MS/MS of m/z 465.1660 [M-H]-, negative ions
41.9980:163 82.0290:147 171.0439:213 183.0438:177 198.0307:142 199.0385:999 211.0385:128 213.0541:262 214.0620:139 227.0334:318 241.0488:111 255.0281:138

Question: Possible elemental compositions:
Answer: C22H30ClF3O5 (-0.2 ppm), C26H24F6O (+0.3 ppm), C25H26N2O7 (-1.6 ppm); 141 CHNOPSFCl formulas within 5 ppm
Question: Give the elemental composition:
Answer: C25H26N2O7
Question: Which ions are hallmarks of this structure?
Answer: 41.9980 = cyanate
Question: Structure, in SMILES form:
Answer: o1nc(N2C(=O)C(O)=C(C(=O)c3ccco3)C2c2ccc(OCCC(C)C)c(OC)c2)cc1C
Question: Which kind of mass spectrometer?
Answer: Orbitrap ID-X
Question: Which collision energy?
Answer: NCE 60
